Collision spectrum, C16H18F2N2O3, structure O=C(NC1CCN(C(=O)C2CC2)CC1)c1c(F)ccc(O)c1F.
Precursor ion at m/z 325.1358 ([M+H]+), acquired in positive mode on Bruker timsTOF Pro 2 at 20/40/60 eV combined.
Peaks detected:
mz 257.110 abund 100 <C12H15F2N2O2+> / mz 325.137 abund 62 <C16H19F2N2O3+> / mz 84.081 abund 40 <C5H10N+> / mz 157.010 abund 17 <C7H3F2O2+> / mz 69.034 abund 12 <C4H5O+> / mz 152.107 abund 12 <C9H14NO+> / mz 174.036 abund 6 <C7H6F2NO2+> / mz 129.015 abund 3 <C6H3F2O+> / mz 82.065 abund 3 <C5H8N+> / mz 101.020 abund 2 <C5H3F2+> / mz 283.089 abund 2 <C13H13F2N2O3+> / mz 240.084 abund 2 <C12H12F2NO2+>
